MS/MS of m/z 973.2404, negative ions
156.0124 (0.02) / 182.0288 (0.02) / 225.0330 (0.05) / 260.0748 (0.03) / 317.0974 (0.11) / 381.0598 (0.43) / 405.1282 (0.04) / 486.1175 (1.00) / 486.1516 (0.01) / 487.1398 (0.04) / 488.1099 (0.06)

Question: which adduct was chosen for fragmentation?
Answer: [2M-H]-
Question: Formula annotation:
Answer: C23H25N3O5S2
Question: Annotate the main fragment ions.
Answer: 260.0748 C14H14NO2S-; 225.0330 C9H9N2O3S-
Question: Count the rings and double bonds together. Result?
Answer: 13
Question: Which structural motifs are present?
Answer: amide, sulfonamide, benzene ring
Question: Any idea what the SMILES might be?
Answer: Cc1ccc(S(=O)(=O)NCc2ccccc2)cc1C(=O)NC(C)c1ccc(S(N)(=O)=O)cc1
Question: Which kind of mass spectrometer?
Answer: Bruker timsTOF Pro 2
Question: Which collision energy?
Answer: 60 eV
Question: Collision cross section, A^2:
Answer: 282.6
